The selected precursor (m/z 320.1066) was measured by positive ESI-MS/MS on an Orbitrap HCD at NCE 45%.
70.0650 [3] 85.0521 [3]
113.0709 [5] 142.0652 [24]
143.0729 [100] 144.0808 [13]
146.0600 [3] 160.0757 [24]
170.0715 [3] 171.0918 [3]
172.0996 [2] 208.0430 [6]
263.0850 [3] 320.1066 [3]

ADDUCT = [M+H]+
FORMULA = C15H17N3O3S
FRAGMENTS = 208.0430 C10H10NO2S+; 144.0808 C10H10N+; 143.0729 C10H9N+; 142.0652 C10H8N+; 113.0709 C5H9N2O+; 85.0521 C4H7NO+
SMILES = Cc1ccc(S(=O)(=O)N(C)C2CCNC2=O)c2cccnc12
